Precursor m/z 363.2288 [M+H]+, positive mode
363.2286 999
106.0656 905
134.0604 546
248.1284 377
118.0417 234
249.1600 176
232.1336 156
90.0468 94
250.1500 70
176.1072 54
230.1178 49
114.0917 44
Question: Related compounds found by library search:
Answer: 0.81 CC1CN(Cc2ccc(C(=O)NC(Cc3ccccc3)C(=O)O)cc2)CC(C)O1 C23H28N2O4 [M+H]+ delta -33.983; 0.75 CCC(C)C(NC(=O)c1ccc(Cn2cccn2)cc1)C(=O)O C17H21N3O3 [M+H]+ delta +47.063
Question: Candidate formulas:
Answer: C20H30N2O4 (+2.7 ppm), C14H31N6O3P (+5.5 ppm), C25H30O2 (-8.4 ppm); 31 CHNOPSFCl formulas within 10 ppm
Question: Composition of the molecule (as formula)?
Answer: C20H30N2O4
Question: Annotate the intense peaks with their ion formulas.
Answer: 249.1600 C14H21N2O2+; 248.1284 C14H18NO3+; 232.1336 C14H18NO2+; 176.1072 C11H14NO+; 134.0604 C8H8NO+; 118.0417 C8H6O+; 106.0656 C7H8N+; 90.0468 C7H6+
Question: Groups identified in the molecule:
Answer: carboxylic acid; amide; tertiary amine; benzene ring; morpholine
Question: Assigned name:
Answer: 4-({4-[(2,6-dimethylmorpholin-4-yl)methyl]phenyl}formamido)-4-methylpentanoic acid
Question: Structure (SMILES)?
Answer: CC1CN(Cc2ccc(C(=O)NC(C)(C)CCC(=O)O)cc2)CC(C)O1
Question: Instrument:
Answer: Bruker timsTOF Pro 2
Question: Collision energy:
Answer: stepped 20/40/60 eV
